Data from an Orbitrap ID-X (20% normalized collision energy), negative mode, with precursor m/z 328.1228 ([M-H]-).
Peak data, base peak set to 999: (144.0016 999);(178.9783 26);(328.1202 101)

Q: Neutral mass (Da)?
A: 329.1306
Q: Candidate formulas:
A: C15H23NO5S (+1.2 ppm), C15H21ClFN3O2 (-1.7 ppm), C13H25F2NO2S2 (+1.8 ppm), C12H24FNO6S (-2.3 ppm), C8H18ClF2N9O (+3.0 ppm); 21 CHNOPSFCl formulas within 5 ppm
Q: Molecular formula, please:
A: C15H21ClFN3O2
Q: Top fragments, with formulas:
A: 144.0016 C6H4ClFN-
Q: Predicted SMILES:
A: COCCN1CCC(CNC(=O)Nc2ccc(F)c(Cl)c2)C1
